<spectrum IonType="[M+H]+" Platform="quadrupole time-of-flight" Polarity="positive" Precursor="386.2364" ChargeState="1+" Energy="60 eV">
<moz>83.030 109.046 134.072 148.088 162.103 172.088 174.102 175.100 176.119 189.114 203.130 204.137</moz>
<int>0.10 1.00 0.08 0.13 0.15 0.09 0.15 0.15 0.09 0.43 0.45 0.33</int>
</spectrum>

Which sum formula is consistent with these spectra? C21H28FN5O. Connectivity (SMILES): Cc1nc(C(=O)N(C)Cc2cccc(F)c2)nc(N2CCC(N(C)C)C2)c1C.
